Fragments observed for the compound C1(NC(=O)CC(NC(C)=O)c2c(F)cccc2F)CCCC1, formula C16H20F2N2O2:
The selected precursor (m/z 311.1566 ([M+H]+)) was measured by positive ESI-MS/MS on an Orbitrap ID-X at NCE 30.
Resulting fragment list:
│ mass │ abundance │ label │
│ 269.1461 │ 3 │ C14H19F2N2O+ │
│ 252.1198 │ 7 │ C14H16F2NO+ │
│ 226.0677 │ 14 │ C11H10F2NO2+ │
│ 184.0569 │ 100 │ C9H8F2NO+ │
│ 167.0303 │ 41 │ C9H5F2O+ │
│ 142.0462 │ 73 │ C7H6F2N+ │
│ 141.0509 │ 2 │ C8H7F2+ │
│ 128.1069 │ 5 │ C7H14NO+ │
│ 112.0756 │ 8 │ C6H10NO+ │
│ 86.0962 │ 18 │ C5H12N+ │
│ 69.0697 │ 23 │ C5H9+ │
│ 60.0442 │ 2 │ C2H6NO+ │
